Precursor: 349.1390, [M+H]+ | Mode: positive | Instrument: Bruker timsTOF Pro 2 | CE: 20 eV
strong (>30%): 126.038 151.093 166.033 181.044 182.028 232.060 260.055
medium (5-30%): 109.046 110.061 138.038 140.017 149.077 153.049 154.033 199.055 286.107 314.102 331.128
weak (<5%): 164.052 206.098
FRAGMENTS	182.028 C8H8NO2S+, 151.093 C10H12F+, 109.046 C7H6F+
DIAGNOSTIC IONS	109.046 = fluorobenzyl
FORMULA	C18H21FN2O2S
RDBE	9
GROUPS	amide; benzene ring; pyridine; aryl fluoride
SMILES	Cc1ccc(S(=O)CC(=O)NC(c2ccc(F)cc2)C(C)C)nc1
